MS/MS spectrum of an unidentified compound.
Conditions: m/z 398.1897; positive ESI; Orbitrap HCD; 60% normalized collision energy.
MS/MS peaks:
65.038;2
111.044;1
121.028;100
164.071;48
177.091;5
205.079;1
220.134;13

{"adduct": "[M+H]+", "formula": "C22H27N3O2S", "smiles": "CCCCOc1ccc(C(=O)NCCn2nc(C)c(-c3ccsc3)c2C)cc1"}
